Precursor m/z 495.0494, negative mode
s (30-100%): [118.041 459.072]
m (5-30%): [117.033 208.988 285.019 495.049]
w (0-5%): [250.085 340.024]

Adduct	[M+Cl]-
Formula	C21H15F3N4O3S
Fragments	459.072 C21H14F3N4O3S-; 118.041 C6H4N3-; 117.033 C6H3N3-
Smiles	O=C(NCc1ccc(S(=O)(=O)c2cccc(C(F)(F)F)c2)cc1)c1cnc2[nH]ncc2c1
Instrument	Orbitrap ID-X, MSn scans merged into one pseudo-MS2
Collision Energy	NCE 15/20/40/60 merged
